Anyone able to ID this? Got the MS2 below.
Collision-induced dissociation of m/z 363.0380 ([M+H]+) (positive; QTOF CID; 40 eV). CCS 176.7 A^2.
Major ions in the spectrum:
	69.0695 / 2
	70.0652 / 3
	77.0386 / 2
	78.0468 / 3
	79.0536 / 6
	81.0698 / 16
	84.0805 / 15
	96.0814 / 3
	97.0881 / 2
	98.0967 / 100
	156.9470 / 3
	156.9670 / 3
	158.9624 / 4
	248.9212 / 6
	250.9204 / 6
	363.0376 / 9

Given [M+H]+, one obtains M = 363.0380 - 1.0073 = 362.0307 Da.
The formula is C13H19BrN2O3S (+2.1 ppm, RDBE 5).
Formulas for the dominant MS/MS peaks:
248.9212 C7H6BrO3S+, loss of C6H14N2
98.0967 C6H12N+, loss of C7H8BrNO3S
84.0805 C5H10N+, loss of C8H10BrNO3S; tetrahydropyridinium (piperidine type)
81.0698 C6H9+, loss of C7H11BrN2O3S
79.0536 C6H7+, loss of C7H13BrN2O3S
78.0468 C6H6+, loss of C7H14BrN2O3S
70.0652 C4H8N+, loss of C9H12BrNO3S
Fragment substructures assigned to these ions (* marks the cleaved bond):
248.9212 *S(=O)(=O)c1cc(Br)ccc1OC
98.0967 *CC1CCCCN1
84.0805 *C1CCCCN1
70.0652 *CCCCN*
The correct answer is 5-bromo-2-methoxy-N-[(piperidin-2-yl)methyl]benzene-1-sulfonamide, C13H19BrN2O3S, SMILES COc1ccc(Br)cc1S(=O)(=O)NCC1CCCCN1.
